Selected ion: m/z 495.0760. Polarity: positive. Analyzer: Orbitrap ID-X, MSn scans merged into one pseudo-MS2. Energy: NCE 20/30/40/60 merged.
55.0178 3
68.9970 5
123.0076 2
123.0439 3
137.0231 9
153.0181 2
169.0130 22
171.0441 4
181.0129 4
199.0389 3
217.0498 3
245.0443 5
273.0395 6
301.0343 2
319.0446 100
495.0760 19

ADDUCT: [M+H]+
NEUTRAL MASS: 494.0697
FORMULA: C21H18O14
PRECURSOR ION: C21H19O14+
FRAGMENTS: 319.0446 C15H11O8+; 273.0395 C14H9O6+; 68.9970 C3HO2+
CLASS: Flavonoids
SMILES: O=C(O)C1OC(Oc2c(O)cc(O)c3c(=O)c(O)c(-c4ccc(O)c(O)c4)oc23)C(O)C(O)C1O
NAME: Hibifolin
